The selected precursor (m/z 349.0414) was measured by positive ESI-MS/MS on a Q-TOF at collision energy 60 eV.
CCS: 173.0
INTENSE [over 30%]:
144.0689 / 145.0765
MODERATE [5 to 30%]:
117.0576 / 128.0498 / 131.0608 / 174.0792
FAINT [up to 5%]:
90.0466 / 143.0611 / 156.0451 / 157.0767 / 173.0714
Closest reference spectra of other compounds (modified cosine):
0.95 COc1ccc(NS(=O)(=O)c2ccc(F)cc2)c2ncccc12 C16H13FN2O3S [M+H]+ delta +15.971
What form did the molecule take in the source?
[M+H]+
Neutral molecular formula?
C16H13ClN2O3S
Major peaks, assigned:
174.0792 C10H10N2O+; 145.0765 C9H9N2+; 144.0689 C9H8N2+; 131.0608 C8H7N2+; 117.0576 C8H7N+
Candidate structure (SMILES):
COc1ccc(NS(=O)(=O)c2ccc(Cl)cc2)c2ncccc12
